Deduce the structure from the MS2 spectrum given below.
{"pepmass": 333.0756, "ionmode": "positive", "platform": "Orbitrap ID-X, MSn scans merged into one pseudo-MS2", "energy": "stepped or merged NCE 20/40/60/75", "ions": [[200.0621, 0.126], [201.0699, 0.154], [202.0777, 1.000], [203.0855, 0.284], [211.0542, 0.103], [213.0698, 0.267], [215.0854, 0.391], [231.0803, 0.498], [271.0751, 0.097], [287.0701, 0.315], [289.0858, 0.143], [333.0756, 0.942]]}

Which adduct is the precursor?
[M+H]+
Which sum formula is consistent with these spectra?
C20H12O5
Any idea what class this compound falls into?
Benzopyrans / 1-benzopyrans
What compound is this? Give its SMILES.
O=C1OC2(c3ccc(O)cc3Oc3cc(O)ccc32)c2ccccc21
Structure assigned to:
fluorescein
